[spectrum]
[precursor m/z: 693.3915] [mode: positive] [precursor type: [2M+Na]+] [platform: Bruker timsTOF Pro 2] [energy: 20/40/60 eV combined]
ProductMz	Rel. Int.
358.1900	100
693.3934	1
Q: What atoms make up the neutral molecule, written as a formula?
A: C18H26FN3O2
Q: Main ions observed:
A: 358.1900 C18H26FN3NaO2+
